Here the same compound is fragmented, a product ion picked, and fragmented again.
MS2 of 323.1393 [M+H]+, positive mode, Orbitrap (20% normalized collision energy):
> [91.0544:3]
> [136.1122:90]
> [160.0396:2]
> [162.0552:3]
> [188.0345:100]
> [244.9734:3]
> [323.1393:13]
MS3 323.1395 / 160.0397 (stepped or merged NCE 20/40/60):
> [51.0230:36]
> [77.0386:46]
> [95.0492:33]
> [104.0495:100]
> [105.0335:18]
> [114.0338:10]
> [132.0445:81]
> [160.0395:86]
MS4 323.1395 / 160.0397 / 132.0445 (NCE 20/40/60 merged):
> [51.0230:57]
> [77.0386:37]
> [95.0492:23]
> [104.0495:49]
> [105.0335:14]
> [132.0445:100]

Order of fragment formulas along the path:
C19H19N2O3+, minus C10H13NO gives C9H6NO2+, minus CO gives C8H6NO+
- Composition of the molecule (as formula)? C19H18N2O3
- Class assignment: Phenylpropanoids and polyketides > Cinnamic acids and derivatives > Hydroxycinnamic acids and derivatives
- Give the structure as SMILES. c1(O)ccc(C=C(C#N)C(=O)NCCCc2ccccc2)cc1O
- Library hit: TYRPHOSTIN AG 555
